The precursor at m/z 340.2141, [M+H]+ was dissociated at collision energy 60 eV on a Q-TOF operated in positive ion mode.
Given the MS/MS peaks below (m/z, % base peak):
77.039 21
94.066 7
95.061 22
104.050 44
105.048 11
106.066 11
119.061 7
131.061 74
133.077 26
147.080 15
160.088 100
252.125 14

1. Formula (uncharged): C19H25N5O
2. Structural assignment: CCOCC1CN(c2nc(C)cc(C)c2C#N)CC1c1cnn(C)c1
